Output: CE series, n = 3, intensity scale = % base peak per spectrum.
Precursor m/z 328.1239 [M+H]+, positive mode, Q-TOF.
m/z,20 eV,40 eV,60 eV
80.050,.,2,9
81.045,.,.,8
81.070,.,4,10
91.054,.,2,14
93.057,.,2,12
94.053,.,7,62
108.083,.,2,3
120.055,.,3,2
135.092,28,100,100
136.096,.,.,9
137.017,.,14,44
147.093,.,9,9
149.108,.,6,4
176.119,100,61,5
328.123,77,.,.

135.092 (C8H11N2+) becomes the base peak at high energy, while 176.119 (C10H14N3+) holds that role at low energy.
fragments: 176.119 C10H14N3+, 137.017 C6H5N2S+, 135.092 C8H11N2+, 94.053 C5H6N2+, 93.057 C6H7N+
formula: C16H17N5OS
name: 5-({1-cyclopropyl-1H,4H,5H,6H,7H-imidazo[4,5-c]pyridin-5-yl}methyl)-3-(thiophen-3-yl)-1,2,4-oxadiazole
smiles: c1cc(-c2noc(CN3CCc4c(ncn4C4CC4)C3)n2)cs1
